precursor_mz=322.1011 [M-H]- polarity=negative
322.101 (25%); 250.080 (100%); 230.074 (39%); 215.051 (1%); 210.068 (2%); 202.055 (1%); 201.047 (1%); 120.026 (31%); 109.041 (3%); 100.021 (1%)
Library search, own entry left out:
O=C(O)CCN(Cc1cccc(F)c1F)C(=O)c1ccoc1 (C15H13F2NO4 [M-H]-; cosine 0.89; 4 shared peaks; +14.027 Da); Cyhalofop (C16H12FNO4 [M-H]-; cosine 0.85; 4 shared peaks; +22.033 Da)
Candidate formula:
C15H15F2N3O3
Note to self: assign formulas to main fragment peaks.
250.080 C12H10F2N3O-; 230.074 C12H9FN3O-; 120.026 C7H3FN-; 109.041 C5H5N2O-
Structure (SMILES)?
Cn1cc(C(=O)N(CCC(=O)O)Cc2cccc(F)c2F)cn1
MS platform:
Bruker timsTOF Pro 2
Which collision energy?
20 eV
Collision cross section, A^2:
175.2
